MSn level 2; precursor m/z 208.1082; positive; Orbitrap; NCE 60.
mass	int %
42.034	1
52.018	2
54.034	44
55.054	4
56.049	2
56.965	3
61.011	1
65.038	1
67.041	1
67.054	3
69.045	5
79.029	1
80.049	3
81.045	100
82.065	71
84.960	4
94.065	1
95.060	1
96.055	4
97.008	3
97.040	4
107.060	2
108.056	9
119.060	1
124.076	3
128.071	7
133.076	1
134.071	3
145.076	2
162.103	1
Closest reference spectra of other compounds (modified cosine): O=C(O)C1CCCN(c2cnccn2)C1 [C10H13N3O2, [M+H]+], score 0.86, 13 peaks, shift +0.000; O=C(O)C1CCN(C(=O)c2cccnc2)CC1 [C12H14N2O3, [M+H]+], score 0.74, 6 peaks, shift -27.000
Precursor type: [M+H]+
Neutral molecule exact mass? 207.1008
So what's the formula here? C10H13N3O2
Groups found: carboxylic acid, piperidine
Annotated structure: O=C(O)C1CCN(c2cnccn2)CC1
